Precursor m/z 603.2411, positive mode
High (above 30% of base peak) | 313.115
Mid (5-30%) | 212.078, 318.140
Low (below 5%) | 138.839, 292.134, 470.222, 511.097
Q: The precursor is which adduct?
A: [2M+Na]+
Q: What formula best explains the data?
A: C15H18N2O4
Q: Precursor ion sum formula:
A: C30H36N4NaO8+
Q: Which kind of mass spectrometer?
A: Bruker timsTOF Pro 2
Q: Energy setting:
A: 40 eV
Q: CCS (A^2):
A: 230.8
